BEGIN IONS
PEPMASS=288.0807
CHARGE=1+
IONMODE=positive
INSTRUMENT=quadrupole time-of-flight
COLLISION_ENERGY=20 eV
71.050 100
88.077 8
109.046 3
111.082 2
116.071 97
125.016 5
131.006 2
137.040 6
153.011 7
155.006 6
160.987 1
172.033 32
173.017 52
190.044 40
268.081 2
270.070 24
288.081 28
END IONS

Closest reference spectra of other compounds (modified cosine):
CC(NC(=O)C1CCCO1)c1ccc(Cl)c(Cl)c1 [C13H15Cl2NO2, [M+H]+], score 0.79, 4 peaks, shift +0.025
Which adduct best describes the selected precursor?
[M+H]+
Assigned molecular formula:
C13H15ClFNO3
Assigned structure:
O=C(NC(CO)c1cccc(Cl)c1F)C1CCCO1
